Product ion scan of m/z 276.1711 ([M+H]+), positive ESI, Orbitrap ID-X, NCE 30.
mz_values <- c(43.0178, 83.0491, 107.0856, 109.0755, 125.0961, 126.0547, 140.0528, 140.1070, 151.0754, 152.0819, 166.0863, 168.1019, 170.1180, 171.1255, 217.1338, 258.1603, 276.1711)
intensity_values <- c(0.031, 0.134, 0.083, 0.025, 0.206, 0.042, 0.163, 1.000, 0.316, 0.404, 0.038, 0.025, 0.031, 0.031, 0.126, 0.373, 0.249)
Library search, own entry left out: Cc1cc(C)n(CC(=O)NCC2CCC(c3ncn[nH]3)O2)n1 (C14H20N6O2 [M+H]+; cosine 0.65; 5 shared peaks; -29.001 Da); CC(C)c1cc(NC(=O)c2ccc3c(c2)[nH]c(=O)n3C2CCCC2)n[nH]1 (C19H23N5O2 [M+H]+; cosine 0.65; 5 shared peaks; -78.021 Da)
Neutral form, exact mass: 275.1634
So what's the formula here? C15H21N3O2
What's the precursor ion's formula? C15H22N3O2+
Key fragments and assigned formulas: 258.1603 C15H20N3O+; 152.0819 C7H10N3O+; 151.0754 C9H11O2+; 140.1070 C8H14NO+; 125.0961 C8H13O+
Top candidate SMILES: CCc1[nH]nc(NC(=O)c2cc(C(C)C)oc2C)c1C
